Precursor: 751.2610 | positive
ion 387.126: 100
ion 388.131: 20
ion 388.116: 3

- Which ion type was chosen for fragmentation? [2M+Na]+
- Assigned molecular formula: C20H20N4OS
- Which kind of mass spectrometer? Bruker timsTOF Pro 2
- CE: 60 eV
- Collision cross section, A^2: 261.4
